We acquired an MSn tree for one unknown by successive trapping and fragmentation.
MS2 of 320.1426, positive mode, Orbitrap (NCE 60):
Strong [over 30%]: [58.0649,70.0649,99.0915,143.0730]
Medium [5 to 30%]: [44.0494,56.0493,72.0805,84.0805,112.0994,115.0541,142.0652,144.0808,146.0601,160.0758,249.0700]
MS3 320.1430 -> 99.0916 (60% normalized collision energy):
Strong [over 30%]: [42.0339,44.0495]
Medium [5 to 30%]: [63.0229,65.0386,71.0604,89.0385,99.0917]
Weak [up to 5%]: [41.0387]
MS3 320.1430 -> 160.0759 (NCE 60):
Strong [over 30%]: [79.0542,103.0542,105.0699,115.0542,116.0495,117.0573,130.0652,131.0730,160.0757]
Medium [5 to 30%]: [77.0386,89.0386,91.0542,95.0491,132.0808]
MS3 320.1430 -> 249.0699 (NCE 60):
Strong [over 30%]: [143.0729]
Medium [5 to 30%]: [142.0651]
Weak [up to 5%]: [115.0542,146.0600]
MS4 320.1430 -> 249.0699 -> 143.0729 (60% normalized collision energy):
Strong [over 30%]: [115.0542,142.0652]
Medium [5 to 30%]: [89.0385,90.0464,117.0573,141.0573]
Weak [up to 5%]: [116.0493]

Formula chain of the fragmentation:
C16H22N3O2S+ -(C11H11NO2S)-> C5H11N2+
C16H22N3O2S+ -(C4H9N)-> C12H13N2O2S+ -(C2H4NO2S)-> C10H9N+
What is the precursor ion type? [M+H]+
Determine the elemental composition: C16H21N3O2S
What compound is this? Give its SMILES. Cc1cncc2cccc(S(=O)(=O)N3CCCNCC3C)c12
